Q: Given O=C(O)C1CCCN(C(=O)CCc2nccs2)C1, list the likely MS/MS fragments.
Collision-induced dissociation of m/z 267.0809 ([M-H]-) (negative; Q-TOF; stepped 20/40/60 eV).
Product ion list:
over 30%: 267.0817 [C12H15N2O3S-],223.0913 [C11H15N2OS-],128.0716 [C6H10NO2-] | 5 to 30%: 155.0282 [C6H7N2OS-],150.0923 [C9H12NO-] | up to 5%: 83.9916 [C3H2NS-],82.0304 [C4H4NO-]
Collision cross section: 163.9
